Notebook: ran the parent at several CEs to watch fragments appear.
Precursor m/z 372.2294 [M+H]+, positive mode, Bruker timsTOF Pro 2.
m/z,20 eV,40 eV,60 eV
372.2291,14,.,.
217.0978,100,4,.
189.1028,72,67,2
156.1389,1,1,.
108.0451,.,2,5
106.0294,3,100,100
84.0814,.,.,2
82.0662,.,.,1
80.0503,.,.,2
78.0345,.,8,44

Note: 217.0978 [C12H13N2O2+] is the top peak at low CE, replaced by 106.0294 [C6H4NO+] once the energy is high.
1. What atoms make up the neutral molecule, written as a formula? C21H29N3O3
2. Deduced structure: CCOC1CC2(CCN(C(=O)C3CCCCN3C(=O)c3cccnc3)C2)C1
3. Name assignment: 2-ethoxy-6-[1-(pyridine-3-carbonyl)piperidine-2-carbonyl]-6-azaspiro[3.4]octane
